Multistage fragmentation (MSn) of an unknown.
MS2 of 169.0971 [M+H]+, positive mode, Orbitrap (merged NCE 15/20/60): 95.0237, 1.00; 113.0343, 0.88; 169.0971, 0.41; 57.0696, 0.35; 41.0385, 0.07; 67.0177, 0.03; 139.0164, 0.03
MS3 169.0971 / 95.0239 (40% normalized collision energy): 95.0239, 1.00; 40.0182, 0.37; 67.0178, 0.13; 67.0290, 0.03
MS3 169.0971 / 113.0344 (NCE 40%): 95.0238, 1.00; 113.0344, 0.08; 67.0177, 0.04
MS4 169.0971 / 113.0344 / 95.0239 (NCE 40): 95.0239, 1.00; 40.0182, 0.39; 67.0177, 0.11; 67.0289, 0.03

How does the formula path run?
C8H13N2O2+, minus C4H10O gives C4H3N2O+
C8H13N2O2+, minus C4H8 gives C4H5N2O2+, minus H2O gives C4H3N2O+
FORMULA	C8H12N2O2
NAME	1-ISOBUTYL-1H-PYRAZOLE-5-CARBOXYLIC ACID
SMILES	C(C(C)C)n1nccc1C(=O)O
